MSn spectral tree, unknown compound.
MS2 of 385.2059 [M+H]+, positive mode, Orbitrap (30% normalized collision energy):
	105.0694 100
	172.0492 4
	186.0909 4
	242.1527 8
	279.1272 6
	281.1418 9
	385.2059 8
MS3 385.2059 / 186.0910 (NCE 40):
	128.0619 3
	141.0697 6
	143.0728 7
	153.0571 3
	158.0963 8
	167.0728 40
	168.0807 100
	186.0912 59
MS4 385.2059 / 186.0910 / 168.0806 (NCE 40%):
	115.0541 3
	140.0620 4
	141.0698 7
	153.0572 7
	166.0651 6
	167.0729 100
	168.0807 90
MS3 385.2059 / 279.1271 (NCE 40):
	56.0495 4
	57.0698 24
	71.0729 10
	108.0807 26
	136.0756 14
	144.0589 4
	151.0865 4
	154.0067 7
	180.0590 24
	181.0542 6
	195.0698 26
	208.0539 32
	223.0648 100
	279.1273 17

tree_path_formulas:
C21H29N4OS+, minus C8H10 gives C13H19N4OS+
What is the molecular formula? C21H28N4OS. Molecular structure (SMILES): Cc1ccc(CN(Cc2cc(=O)n3nc(C(C)C)sc3n2)CC(C)C)cc1.
